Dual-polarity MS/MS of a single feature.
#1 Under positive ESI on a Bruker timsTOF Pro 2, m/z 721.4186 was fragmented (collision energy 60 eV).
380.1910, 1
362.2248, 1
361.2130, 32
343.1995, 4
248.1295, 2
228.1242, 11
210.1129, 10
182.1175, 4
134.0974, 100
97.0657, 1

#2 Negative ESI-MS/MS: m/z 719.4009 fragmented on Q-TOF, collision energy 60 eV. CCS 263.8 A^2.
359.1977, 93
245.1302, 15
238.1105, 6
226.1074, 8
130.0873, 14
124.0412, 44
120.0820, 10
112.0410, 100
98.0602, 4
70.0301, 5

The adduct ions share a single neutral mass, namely 360.2057 from 721.4186 as [2M+H]+; 360.2041 from 719.4009 as [2M-H]-.
{"formula": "C20H28N2O4", "fragments": "from the [2M+H]+ precursor, 361.2130 C20H29N2O4+, 228.1242 C11H18NO4+, 210.1129 C11H16NO3+, 182.1175 C10H16NO2+, 134.0974 C9H12N+", "smiles": "c1c(N2CC(C(=O)NCC(CCC)C(=O)O)CCC2=O)ccc(C)c1C"}
